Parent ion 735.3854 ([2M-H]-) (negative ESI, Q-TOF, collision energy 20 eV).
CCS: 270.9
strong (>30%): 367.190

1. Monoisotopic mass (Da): 368.1961
2. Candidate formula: C19H24N6O2
